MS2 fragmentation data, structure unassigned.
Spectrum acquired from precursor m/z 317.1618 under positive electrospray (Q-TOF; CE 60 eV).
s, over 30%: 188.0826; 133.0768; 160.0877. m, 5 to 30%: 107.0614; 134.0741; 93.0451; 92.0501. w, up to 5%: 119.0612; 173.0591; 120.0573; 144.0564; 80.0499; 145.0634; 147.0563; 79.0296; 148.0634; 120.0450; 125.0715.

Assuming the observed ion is [M+H]+, M is 317.1618 - 1.0073 = 316.1545 Da.
We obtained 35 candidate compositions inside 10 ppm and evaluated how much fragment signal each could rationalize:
C14H25N2O4P -2.1 ppm, 98%
C16H20N4O3 +3.1 ppm, 100%
C14H17FN8 -4.7 ppm, 100%
C9H17FN10O2 +8.0 ppm, 99%
Tied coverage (C16H20N4O3 / C14H17FN8). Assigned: C16H20N4O3 | +3.1 ppm | RDBE 9
Peak-by-peak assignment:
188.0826 C10H10N3O+, loss of C6H11NO2
160.0877 C9H10N3+, loss of C7H11NO3
92.0501 C6H6N+, loss of C10H15N3O3
Proposed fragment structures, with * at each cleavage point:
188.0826 *C(=O)c1c(C)nn2c(C)cc(C)nc12
160.0877 *c1c(C)nn2c(C)cc(C)nc12
Final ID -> Cc1cc(C)n2nc(C)c(C(=O)N3CCC(C)(C(=O)O)C3)c2n1 | C16H20N4O3
